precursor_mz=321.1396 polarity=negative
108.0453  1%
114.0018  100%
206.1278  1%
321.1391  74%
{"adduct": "[M-H]-", "neutral_mass": "322.1463", "candidate_formulas": "C15H22N4O2S (+1.6 ppm), C14H24ClFN2O3 (+2.9 ppm), C11H18N10S (+10.0 ppm); 38 CHNOPSFCl formulas within 10 ppm", "formula": "C15H22N4O2S", "smiles": "Cc1csc(=O)n1CCC(=O)Nc1cc(C(C)(C)C)nn1C", "instrument": "Bruker timsTOF Pro 2", "collision_energy": "20 eV", "ccs": "182.8"}
